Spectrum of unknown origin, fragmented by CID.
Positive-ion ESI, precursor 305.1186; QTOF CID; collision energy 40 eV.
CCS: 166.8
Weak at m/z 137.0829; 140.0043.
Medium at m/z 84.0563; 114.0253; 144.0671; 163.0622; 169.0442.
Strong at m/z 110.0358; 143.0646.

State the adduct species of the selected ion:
[M+H]+
Best-fit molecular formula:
C13H16N6OS
Identify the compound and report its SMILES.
CCCc1csc(NC(=O)Nc2ccn(CCC#N)n2)n1
